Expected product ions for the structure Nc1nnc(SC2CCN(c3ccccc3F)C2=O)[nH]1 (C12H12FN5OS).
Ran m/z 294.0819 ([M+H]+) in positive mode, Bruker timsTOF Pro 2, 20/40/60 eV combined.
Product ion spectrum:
high	294.0827 [C12H13FN5OS+], 124.0560 [C7H7FN+]
mid	210.0387 [C10H9FNOS+], 178.0665 [C10H9FNO+], 143.0389 [C4H7N4S+], 122.0402 [C7H5FN+], 85.0511 [C2H5N4+], 77.0387 [C6H5+]
